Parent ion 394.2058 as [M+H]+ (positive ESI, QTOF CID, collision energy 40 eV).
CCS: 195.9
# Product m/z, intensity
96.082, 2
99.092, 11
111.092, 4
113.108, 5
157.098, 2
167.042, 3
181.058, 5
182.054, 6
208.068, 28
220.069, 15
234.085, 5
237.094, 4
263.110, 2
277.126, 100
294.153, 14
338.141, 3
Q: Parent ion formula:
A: C19H26F2N5O2+
Q: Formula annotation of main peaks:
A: 277.126 C14H15F2N4+; 220.069 C11H8F2N3+; 208.068 C10H8F2N3+
Q: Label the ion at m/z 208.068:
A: C10H8F2N3+
Q: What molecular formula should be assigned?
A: C19H25F2N5O2
Q: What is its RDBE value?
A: 9
Q: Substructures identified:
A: tertiary amine; aniline nitrogen; carbamate; benzene ring; piperazine; pyrimidine; aryl fluoride
Q: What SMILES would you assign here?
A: C1CN(c2ncnc3cc(F)c(F)cc23)C(CNC(=O)OC(C)(C)C)CN1C
